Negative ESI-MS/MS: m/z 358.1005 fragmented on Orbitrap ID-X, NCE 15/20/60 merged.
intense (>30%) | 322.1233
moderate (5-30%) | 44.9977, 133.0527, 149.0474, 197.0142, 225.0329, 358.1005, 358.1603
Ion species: [M+Cl]-. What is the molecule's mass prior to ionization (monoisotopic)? 323.1304. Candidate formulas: C15H21N3O3S (+2.3 ppm), C12H19F6NO2 (-2.8 ppm), C13H23F2N3S2 (+2.9 ppm), C18H17F4N (+4.3 ppm); 19 CHNOPSFCl formulas within 5 ppm. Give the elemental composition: C15H21N3O3S. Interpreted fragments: 322.1233 C15H20N3O3S-. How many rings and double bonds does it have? 7. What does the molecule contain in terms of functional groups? amide, tertiary amine, sulfonamide, benzene ring, pyrrolidine. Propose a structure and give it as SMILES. CC(=O)Nc1ccc(S(=O)(=O)N2CC(N3CCCC3)C2)cc1.
